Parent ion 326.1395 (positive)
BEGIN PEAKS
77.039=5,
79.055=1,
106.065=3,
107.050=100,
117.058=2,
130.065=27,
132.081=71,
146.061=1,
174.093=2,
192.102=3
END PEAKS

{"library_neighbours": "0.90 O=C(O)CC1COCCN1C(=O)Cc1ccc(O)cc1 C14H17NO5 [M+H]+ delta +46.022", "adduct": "[M+H]+", "formula": "C19H19NO4", "precursor_ion": "C19H20NO4+", "smiles": "O=C(O)CC1CCN(C(=O)Cc2ccc(O)cc2)c2ccccc21", "name": "2-{1-[2-(4-hydroxyphenyl)acetyl]-1,2,3,4-tetrahydroquinolin-4-yl}acetic acid", "instrument": "Bruker timsTOF Pro 2", "collision_energy": "40 eV", "ccs": "174.7"}
